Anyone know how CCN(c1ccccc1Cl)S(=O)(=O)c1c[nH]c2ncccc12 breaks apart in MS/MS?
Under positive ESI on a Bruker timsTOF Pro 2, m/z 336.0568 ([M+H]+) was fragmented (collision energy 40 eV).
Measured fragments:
above 30% of base peak: 118.0529 [C7H6N2+] 140.0265 [C7H7ClN+]
5-30%: 133.0402 155.0497
below 5%: 91.0420 [C6H5N+] 181.0071 [C7H5N2O2S+] 117.0451 [C7H5N2+] 154.0428 [C6H8N3S+]
Ion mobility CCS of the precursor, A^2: 172.1
